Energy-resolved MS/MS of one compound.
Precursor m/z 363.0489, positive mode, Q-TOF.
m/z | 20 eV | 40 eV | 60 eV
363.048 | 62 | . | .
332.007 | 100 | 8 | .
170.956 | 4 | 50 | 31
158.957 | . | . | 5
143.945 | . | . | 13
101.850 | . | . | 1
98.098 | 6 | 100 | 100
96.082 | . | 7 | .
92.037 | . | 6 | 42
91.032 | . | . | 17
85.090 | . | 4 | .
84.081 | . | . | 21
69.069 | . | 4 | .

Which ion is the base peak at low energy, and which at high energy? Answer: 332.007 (C11H15BrN3O2S+) and 98.098 (C6H12N+), respectively.
{"adduct": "[M+H]+", "formula": "C12H19BrN4O2S", "smiles": "CNCC1CCN(S(=O)(=O)c2cc(Br)cnc2N)CC1", "name": "5-bromo-3-({4-[(methylamino)methyl]piperidin-1-yl}sulfonyl)pyridin-2-amine"}
